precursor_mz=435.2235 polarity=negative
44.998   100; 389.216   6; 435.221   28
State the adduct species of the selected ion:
[M+HCOO]-
Candidate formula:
C19H34O8
Can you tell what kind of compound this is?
Lipids and lipid-like molecules > Fatty Acyls > Fatty acyl glycosides
Natural-product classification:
Terpenoids / Apocarotenoids / Megastigmanes
Compound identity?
(3S,5R,6S,7E,9x)-7-Megastigmene-3,6,9-triol 9-glucoside
Connectivity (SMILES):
OCC1OC(OC(C)C=CC2(O)C(C)CC(O)CC2(C)C)C(O)C(O)C1O
Instrument:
Orbitrap ID-X
Collision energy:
NCE 15
